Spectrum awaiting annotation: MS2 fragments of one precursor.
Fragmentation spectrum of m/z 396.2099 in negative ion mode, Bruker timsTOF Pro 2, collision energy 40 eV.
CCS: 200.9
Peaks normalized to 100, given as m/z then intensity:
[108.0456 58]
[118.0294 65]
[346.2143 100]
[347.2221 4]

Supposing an [M-H]- ion, M works out to 396.2099 + 1.0073 = 397.2172 Da.
Mass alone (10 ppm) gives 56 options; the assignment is C20H29F2N3O3, error -1.3 ppm, RDBE 7.
Explained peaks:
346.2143 C19H28N3O3-, loss of CF2
118.0294 C7H4NO-, loss of C13H24F2N2O2
108.0456 C6H6NO-, loss of C14H22F2N2O2
It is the C20H29F2N3O3 compound drawn as CC(C(=O)Nc1ccccc1OC(F)F)N1CCN(CC2CCOCC2)CC1.
